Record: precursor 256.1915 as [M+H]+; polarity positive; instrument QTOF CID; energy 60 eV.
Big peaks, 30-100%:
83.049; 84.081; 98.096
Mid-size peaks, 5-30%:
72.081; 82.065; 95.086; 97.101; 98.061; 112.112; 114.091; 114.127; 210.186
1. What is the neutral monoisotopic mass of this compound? 255.1834
2. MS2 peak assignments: 114.091 C6H12NO+; 98.096 C6H12N+; 97.101 C7H13+; 84.081 C5H10N+; 83.049 C5H7O+
3. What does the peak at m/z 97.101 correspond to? C7H13+
4. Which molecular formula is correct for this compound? C14H25NO3
5. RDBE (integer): 3
6. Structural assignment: CC1CCCN(C(=O)CC(C)(C)CC(=O)O)C1C
